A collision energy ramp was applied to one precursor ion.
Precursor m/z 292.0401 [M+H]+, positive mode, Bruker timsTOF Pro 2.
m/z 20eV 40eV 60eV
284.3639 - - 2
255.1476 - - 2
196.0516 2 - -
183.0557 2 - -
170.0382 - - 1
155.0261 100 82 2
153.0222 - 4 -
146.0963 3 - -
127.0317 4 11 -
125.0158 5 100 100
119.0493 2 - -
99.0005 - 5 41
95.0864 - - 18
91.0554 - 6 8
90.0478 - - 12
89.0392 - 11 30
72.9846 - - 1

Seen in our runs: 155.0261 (C8H8ClO+) tops the low-energy scan, 125.0158 (C7H6Cl+) tops the high-energy scan.
FORMULA	C11H14ClNO4S
SMILES	COc1ccc(Cl)cc1CS(=O)(=O)C(C)C(N)=O
